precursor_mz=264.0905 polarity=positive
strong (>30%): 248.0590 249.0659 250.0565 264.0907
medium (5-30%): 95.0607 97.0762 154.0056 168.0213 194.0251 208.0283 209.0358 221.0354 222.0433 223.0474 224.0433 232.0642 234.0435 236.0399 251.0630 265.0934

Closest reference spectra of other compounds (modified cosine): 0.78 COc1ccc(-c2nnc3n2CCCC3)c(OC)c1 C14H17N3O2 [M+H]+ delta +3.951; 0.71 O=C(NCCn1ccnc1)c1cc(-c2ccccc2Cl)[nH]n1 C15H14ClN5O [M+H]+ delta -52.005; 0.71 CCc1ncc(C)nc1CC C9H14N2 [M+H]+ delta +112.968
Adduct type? [M+H]+
Formula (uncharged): C13H14ClN3O
Putative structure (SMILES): COc1cc(Cl)ccc1-c1nnc2n1CCCC2
Instrument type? Bruker timsTOF Pro 2
Energy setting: 40 eV
CCS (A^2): 157.9
